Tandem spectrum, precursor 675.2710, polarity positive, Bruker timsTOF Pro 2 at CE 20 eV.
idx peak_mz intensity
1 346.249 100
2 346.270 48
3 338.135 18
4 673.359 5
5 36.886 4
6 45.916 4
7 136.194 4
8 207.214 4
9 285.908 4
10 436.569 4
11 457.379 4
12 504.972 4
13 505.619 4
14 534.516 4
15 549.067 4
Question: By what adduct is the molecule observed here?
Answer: [2M+H]+
Question: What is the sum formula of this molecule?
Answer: C15H20ClN5O2
